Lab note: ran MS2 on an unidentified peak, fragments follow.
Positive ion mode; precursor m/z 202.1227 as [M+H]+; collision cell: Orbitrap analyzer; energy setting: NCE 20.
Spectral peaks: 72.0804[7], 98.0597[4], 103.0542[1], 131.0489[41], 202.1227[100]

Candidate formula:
C13H15NO
Class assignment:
Cinnamic acids and derivatives
Predicted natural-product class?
Alkaloids > Lysine alkaloids > Piperidine alkaloids
Q: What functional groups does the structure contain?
amide; benzene ring; pyrrolidine
Compound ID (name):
1-Cinnamoylpyrrolidine
Inferred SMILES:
O=C(C=Cc1ccccc1)N1CCCC1
